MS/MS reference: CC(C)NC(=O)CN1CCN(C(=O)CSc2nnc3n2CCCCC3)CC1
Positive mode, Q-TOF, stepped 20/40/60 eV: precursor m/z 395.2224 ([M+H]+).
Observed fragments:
[96.081,15.1](C6H10N+) [97.079,3.2] [99.092,3.1](C5H11N2+) [171.059,3.3](C7H11N2OS+) [182.075,24.2](C8H12N3S+) [186.161,2.7](C9H20N3O+) [210.070,100.0](C9H12N3OS+) [212.067,6.3] [395.223,46.2](C18H31N6O2S+)
